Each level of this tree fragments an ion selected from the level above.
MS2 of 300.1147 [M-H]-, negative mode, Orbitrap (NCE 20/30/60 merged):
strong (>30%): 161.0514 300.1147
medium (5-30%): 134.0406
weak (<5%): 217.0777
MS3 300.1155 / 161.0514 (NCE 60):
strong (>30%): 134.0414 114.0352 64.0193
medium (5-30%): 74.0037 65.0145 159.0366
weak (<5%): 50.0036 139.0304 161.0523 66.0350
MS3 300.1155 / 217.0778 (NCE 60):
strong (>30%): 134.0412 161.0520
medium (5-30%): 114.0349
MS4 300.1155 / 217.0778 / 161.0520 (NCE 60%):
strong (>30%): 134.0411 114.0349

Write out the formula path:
C16H15FN3O2-, minus C7H9NO2 gives C9H6FN2-
C16H15FN3O2-, minus C4H5NO gives C12H10FN2O-, minus C3H4O gives C9H6FN2-
1. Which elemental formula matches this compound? C16H16FN3O2
2. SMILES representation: CC(C(=O)Nc1cnc2c(F)cccc2c1)C1CCC(=O)N1
